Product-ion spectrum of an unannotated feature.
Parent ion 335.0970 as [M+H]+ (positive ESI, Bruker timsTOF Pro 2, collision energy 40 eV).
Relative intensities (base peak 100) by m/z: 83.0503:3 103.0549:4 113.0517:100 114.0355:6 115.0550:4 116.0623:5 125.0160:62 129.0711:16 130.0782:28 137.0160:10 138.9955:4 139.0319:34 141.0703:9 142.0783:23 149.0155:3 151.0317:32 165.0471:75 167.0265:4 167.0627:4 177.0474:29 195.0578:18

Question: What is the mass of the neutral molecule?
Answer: 334.0884
Question: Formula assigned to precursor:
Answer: C17H17ClFN2O2+
Question: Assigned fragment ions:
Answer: 165.0471 C10H10Cl+; 142.0783 C11H10+; 141.0703 C11H9+; 130.0782 C10H10+; 113.0517 C5H6FN2+
Question: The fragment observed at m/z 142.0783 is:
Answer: C11H10+
Question: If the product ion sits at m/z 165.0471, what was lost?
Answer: C7H7FN2O2
Question: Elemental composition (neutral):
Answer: C17H16ClFN2O2
Question: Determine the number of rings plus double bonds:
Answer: 10
Question: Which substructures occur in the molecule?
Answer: amide, benzene ring, pyridine, aryl fluoride, aryl chloride
Question: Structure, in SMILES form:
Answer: O=C(Nc1ccncc1F)C1(c2cccc(Cl)c2)CCOCC1
